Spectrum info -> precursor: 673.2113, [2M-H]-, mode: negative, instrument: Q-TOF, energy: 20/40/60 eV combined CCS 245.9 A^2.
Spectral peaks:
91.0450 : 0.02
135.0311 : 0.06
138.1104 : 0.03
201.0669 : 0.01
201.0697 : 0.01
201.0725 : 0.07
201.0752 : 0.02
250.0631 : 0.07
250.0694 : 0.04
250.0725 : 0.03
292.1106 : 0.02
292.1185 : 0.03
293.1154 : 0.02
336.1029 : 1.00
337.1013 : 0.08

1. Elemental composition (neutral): C15H19N3O4S
2. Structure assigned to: 3-[3,5-dimethyl-1-(propan-2-yl)-1H-pyrazole-4-sulfonamido]benzoic acid
3. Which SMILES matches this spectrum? Cc1nn(C(C)C)c(C)c1S(=O)(=O)Nc1cccc(C(=O)O)c1
